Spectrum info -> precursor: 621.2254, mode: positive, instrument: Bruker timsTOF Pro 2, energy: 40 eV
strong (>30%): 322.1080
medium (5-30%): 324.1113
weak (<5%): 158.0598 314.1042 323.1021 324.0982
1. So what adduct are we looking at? [2M+Na]+
2. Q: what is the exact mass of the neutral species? 299.1191
3. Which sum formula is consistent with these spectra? C14H21NO4S
4. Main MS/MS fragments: 322.1080 C14H21NNaO4S+
5. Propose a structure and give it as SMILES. c1(S(=O)(=O)N2CCOCC2)cc(C)ccc1OCCC
6. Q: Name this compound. 4-(5-methyl-2-propoxybenzenesulfonyl)morpholine
